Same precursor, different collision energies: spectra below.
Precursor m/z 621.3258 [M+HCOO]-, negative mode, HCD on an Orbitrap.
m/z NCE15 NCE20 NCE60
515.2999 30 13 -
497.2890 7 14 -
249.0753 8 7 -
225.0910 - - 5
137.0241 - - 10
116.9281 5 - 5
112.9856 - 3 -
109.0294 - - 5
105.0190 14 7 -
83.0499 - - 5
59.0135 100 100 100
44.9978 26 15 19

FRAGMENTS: 515.2999 C30H43O7-; 497.2890 C30H41O6-; 59.0135 C2H3O2-; 44.9978 CHO2-
FORMULA: C32H48O9
CLASS: Steroids and steroid derivatives / Steroid lactones
NP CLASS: Terpenoids / Steroids
SMILES: C1(O)C(C)OC(OC2CCC3(C)C(CCC4C3CCC3(C)C(C5=CC(=O)OC5)C(OC(C)=O)CC43O)C2)CC1OC
